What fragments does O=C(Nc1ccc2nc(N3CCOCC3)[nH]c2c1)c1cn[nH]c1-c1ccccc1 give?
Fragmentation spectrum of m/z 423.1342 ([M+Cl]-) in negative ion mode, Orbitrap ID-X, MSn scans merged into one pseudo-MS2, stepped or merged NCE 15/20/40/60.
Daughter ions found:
       M/Z norm. int.        ion
  387.1576        100 C21H19N6O2-
  369.1466          6 C21H17N6O-
  357.1467          7 C20H17N6O-
  343.1309          3 C19H15N6O-
  339.1187          3
  243.0884         16 C12H11N4O2-
  225.0777         10  C12H9N4O-
  217.1092          5 C11H13N4O-
  213.0777         18  C11H9N4O-
  199.0622          9  C10H7N4O-
  187.0982          6  C10H11N4-
  174.0304          3
  172.0753          7    C9H8N4-
  172.0390          3
  143.0612         65    C9H7N2-
  115.0551          3
   43.0187          3     C2H3O-
